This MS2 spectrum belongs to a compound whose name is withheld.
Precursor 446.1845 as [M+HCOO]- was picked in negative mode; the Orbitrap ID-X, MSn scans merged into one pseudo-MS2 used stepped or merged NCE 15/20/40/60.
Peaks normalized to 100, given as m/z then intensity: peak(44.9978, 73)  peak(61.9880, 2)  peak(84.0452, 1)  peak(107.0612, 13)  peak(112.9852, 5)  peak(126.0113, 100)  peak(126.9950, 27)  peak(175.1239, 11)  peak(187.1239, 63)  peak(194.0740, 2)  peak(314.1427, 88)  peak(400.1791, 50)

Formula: C22H28ClN3O2
Functional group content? amide; benzene ring; pyridine; piperidine; aryl chloride
Structure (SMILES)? Cc1cc(N2CCC(CNC(=O)C(C)(C)Oc3ccc(Cl)cc3)CC2)ccn1
